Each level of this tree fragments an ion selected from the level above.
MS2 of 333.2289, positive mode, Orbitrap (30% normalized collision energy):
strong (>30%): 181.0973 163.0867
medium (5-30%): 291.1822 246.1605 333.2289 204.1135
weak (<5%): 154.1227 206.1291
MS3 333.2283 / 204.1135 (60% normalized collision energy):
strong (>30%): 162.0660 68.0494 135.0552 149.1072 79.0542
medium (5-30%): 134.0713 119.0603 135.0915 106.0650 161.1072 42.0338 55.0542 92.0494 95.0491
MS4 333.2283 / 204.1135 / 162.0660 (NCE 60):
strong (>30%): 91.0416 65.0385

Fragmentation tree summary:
C18H29N4O2+, minus C7H15NO gives C11H14N3O+, minus C3H6 gives C8H8N3O+
- Adduct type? [M+H]+
- Composition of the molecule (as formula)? C18H28N4O2
- Structural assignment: n1c(C(=O)N2CC(C)C(N3CCOCC3)C2)c2c(n1C)CCCC2
